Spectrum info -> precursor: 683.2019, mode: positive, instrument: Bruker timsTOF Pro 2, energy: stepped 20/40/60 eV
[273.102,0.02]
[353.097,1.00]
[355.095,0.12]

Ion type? [2M+Na]+. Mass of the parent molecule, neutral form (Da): 330.1072. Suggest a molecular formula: C14H22N2O3S2.
